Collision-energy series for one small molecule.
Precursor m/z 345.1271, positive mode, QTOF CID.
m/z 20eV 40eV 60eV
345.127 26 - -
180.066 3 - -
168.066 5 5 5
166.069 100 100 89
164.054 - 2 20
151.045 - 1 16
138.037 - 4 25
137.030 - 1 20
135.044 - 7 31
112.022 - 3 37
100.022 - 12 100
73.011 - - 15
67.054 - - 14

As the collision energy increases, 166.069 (C9H12NS+) gives way to 100.022 (C4H6NS+) as the dominant ion.
Adduct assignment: [M+H]+. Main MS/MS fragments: 166.069 C9H12NS+, 164.054 C9H10NS+, 151.045 C8H9NS+, 138.037 C7H8NS+, 137.030 C7H7NS+, 135.044 C8H7O2+, 112.022 C5H6NS+, 100.022 C4H6NS+. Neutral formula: C18H20N2O3S. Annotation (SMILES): Cc1csc(C2(NC(=O)Cc3ccc4c(c3)OCO4)CCCC2)n1.
